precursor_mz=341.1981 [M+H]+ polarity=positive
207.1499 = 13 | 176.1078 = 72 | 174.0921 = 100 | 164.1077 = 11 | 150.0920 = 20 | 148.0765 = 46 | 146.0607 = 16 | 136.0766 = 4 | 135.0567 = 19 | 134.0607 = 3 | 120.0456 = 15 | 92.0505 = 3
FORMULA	C19H24N4O2
FRAGMENTS	176.1078 C11H14NO+, 174.0921 C11H12NO+, 150.0920 C9H12NO+, 148.0765 C9H10NO+, 135.0567 C7H7N2O+
SMILES	CCN1CC(CN(C)C(=O)NCc2cccnc2)Oc2ccccc21
INSTRUMENT	Bruker timsTOF Pro 2
COLLISION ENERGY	40 eV
CCS	173.8
